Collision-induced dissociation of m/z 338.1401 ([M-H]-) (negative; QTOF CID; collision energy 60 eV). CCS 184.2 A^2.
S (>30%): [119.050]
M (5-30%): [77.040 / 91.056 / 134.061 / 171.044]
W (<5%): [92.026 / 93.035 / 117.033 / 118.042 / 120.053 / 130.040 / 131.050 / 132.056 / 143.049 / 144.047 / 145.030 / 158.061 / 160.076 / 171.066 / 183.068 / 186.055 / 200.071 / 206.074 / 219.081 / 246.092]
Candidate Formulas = C20H21NO4 (+0.9 ppm), C14H26ClNO6 (+7.4 ppm), C13H26NO7P (+7.9 ppm); 47 CHNOPSFCl formulas within 10 ppm
Formula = C20H21NO4
Groups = carboxylic acid, amide, methoxy, benzene ring
Smiles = C(=O)(O)c1ccc(C(=O)N(C)C2CC(c3cccc(OC)c3)C2)cc1
